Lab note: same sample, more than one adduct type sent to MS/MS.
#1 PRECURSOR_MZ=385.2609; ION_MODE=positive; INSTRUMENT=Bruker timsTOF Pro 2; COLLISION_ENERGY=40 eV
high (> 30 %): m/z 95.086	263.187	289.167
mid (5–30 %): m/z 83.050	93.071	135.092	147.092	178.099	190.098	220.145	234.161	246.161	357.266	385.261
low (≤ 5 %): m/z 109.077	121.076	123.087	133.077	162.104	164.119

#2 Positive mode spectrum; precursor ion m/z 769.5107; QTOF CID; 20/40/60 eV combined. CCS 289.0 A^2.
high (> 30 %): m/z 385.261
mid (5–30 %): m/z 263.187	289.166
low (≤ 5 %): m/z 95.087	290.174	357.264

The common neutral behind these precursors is 384.2536 from 385.2609 as [M+H]+; 384.2517 from 769.5107 as [2M+H]+.
Q: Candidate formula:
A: C22H32N4O2
Q: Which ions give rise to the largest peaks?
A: from the [M+H]+ precursor, 289.167 C15H21N4O2+, 263.187 C14H23N4O+, 234.161 C13H20N3O+, 95.086 C7H11+, 83.050 C5H7O+
Q: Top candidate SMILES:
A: Cn1cncc1C1CN(C(=O)C(C2CC2)C2CC2)CC1CNC(=O)C1(C)CC1
